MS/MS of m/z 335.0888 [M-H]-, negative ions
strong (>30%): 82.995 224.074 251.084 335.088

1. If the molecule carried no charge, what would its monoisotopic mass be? 336.0966
2. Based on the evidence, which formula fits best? C16H20N2O2S2
3. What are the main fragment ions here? 224.074 C11H14NO2S-; 82.995 C4H3S-
4. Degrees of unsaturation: 8
5. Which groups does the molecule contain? urea, thiophene
6. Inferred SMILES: O=C(NCCC1CCCO1)NC(c1cccs1)c1cccs1
7. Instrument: Bruker timsTOF Pro 2
8. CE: stepped 20/40/60 eV
9. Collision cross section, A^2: 178.9
